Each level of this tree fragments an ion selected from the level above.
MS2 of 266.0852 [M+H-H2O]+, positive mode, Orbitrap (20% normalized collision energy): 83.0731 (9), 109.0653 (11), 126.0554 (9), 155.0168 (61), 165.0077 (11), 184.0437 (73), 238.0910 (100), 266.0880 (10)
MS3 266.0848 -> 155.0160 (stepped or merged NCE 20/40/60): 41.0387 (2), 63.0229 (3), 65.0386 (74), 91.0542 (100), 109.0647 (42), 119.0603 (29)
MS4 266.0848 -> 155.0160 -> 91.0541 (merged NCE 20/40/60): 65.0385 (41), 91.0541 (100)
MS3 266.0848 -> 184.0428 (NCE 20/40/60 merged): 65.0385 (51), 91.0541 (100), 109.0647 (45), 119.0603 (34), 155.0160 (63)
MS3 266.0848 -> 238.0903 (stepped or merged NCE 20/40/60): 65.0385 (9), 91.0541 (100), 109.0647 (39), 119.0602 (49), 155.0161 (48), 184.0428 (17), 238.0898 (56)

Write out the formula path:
C13H16NO3S+ -(C6H9NO)-> C7H7O2S+ -(O2S)-> C7H7+
C13H16NO3S+ -(C5H6O)-> C8H10NO2S+
C13H16NO3S+ -(CO)-> C12H16NO2S+
Which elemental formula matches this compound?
C13H17NO4S
Annotated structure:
Cc1ccc(S(=O)(=O)N2CCCC(C(=O)O)C2)cc1
